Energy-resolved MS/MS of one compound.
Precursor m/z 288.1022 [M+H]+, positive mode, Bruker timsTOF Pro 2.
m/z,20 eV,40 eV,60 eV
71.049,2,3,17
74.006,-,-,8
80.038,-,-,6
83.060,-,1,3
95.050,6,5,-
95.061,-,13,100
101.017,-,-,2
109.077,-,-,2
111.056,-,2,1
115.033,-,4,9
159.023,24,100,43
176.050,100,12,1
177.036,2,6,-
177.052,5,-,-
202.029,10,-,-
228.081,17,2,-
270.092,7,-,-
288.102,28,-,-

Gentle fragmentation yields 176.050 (C5H10N3O2S+) as the main ion, while stronger fragmentation makes 95.061 (C5H7N2+) the main ion.
Question: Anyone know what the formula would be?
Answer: C11H17N3O4S
Question: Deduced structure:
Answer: Cc1nc(S(=O)(=O)NC2(CC(=O)O)CCC2)cn1C
